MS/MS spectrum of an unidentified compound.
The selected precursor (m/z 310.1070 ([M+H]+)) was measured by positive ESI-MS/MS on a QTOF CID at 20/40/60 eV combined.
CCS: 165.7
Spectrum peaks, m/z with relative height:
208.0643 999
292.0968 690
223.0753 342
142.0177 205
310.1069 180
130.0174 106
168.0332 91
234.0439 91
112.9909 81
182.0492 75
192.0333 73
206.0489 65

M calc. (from [M+H]+): 310.1070 - 1.0073 = 309.0997 Da
Against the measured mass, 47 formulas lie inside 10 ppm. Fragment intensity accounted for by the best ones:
C8H13F2N7O4 0.0 ppm, 100%
C10H19N3O6S +0.9 ppm, 100%
C13H16ClN5O2 +1.5 ppm, 100%
Candidates C13H16ClN5O2 and C8H13F2N7O4 share identical fragment coverage; final call C13H16ClN5O2 (+1.5 ppm, RDBE 8).
Assigned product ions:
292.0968 C13H15ClN5O+, loss of water (H2O)
208.0643 C10H11ClN3+, loss of C3H6N2O2
182.0492 C8H9ClN3+, loss of C5H8N2O2
168.0332 C7H7ClN3+, loss of C6H10N2O2
142.0177 C5H5ClN3+, loss of C8H12N2O2
130.0174 C4H5ClN3+, loss of C9H12N2O2
112.9909 C4H2ClN2+, loss of C9H15N3O2
Product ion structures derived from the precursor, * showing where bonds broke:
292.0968 *C1(Cc2nc(C)no2)CCCN(c2ncc(Cl)cn2)C1
208.0643 *CC1(*)CCCN(c2ncc(Cl)cn2)C1
182.0492 *CCCN(C*)c1ncc(Cl)cn1
130.0174 *N(*)c1ncc(Cl)cn1
What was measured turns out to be Cc1noc(CC2(O)CCCN(c3ncc(Cl)cn3)C2)n1, i.e. C13H16ClN5O2.
